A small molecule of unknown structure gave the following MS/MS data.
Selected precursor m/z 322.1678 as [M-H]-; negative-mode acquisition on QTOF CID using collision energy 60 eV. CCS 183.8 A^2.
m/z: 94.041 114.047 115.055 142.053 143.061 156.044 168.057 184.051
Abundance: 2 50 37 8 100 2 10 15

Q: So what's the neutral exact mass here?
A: 323.1746
Q: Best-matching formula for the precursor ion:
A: C18H20N5O-
Q: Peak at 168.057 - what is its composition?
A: C10H6N3-
Q: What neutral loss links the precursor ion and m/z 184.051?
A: C8H14N2
Q: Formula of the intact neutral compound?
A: C18H21N5O
Q: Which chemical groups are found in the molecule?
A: amide; benzene ring; pyrazole
Q: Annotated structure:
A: CCC(NC(=O)c1c[nH]nc1-c1ccccc1)c1cnn(CC)c1
